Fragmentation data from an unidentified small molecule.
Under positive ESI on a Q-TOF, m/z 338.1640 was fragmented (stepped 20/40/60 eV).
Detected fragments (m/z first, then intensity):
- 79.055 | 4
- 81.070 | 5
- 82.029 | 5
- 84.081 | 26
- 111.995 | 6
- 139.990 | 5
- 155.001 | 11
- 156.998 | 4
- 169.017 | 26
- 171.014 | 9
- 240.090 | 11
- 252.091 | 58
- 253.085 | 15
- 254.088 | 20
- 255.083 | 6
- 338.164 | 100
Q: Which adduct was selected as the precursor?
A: [M+H]+
Q: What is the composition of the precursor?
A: C17H25ClN3O2+
Q: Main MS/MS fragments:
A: 252.091 C12H15ClN3O+; 240.090 C11H15ClN3O+; 169.017 C7H6ClN2O+; 155.001 C6H4ClN2O+; 139.990 C6H3ClNO+; 111.995 C5H3ClN+; 84.081 C5H10N+; 81.070 C6H9+
Q: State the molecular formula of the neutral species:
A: C17H24ClN3O2
Q: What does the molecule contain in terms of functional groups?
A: amide, aniline nitrogen, pyridine, piperidine, aryl chloride
Q: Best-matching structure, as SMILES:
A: C1(CCNc2ncc(C(=O)N3CCCCC3)cc2Cl)CCCO1
